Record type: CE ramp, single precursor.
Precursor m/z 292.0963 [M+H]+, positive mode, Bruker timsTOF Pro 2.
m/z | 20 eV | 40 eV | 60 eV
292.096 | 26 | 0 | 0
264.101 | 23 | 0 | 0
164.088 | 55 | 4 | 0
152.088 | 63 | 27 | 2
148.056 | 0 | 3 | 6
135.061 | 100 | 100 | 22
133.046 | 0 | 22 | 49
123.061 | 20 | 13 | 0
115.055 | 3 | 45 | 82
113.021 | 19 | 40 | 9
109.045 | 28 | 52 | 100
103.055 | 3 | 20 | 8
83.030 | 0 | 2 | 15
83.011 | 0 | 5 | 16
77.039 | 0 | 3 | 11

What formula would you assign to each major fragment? 264.101 C12H14F4NO+, 164.088 C10H11FN+, 152.088 C6H12F2NO+, 135.061 C9H8F+, 113.021 C3H4F3O+, 83.030 C2H5F2O+, 83.011 C2H2F3+, 77.039 C3H6FO+
Molecular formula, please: C13H13F4NO2
Connectivity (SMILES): O=C(COCC(F)(F)F)NC1CC1c1ccc(F)cc1
